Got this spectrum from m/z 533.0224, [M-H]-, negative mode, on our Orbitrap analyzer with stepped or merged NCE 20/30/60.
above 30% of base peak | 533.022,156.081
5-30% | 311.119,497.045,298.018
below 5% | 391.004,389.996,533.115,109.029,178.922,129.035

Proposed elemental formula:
C25H18Cl3FN2O4
Assign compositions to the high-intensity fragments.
497.045 C25H16Cl2FN2O4-, 391.004 C21H9Cl2N2O2-, 156.081 C11H10N-
Which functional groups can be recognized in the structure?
carboxylic acid, benzene ring, indole, aryl chloride
Proposed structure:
Cc1cn(C(=O)c2c(-c3c(Cl)cc(Cl)cc3Cl)noc2C(C)(C)F)c2cccc(C=CC(=O)O)c12
Which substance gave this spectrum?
Safusidenib
